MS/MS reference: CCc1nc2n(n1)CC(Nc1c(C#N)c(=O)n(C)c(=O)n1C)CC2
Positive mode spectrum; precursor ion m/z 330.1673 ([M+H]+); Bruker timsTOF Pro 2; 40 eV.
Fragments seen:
Mass  Relative intensity
83.0618  3
107.0250  6
124.0884  2
148.0880  4
150.1032  100
162.0673  5
176.0826  3
181.0728  11
193.0734  3
193.1091  8
219.0887  13
233.1037  2
242.1044  6
244.1202  7
273.1473  19
330.1683  14
